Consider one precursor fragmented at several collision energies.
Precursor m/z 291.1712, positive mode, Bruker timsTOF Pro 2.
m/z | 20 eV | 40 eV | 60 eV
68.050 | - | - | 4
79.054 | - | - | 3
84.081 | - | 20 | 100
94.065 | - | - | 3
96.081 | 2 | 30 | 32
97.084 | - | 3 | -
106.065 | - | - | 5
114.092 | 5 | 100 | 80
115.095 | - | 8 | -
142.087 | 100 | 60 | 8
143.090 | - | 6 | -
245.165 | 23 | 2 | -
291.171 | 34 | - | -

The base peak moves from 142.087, C7H12NO2+, at the lowest energy to 84.081, C5H10N+, at the highest.
adduct	[M+H]+
formula	C16H22N2O3
smiles	CCN(C(=O)CN1CCCCC1C(=O)O)c1ccccc1
